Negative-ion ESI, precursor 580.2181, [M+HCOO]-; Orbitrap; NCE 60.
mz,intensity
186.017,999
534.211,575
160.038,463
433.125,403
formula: C29H28F3N5O2
name: AMG-47a
smiles: Cc1ccc(C(=O)Nc2cccc(C(F)(F)F)c2)cc1-c1ccc2nc(NCCN3CCOCC3)ncc2c1
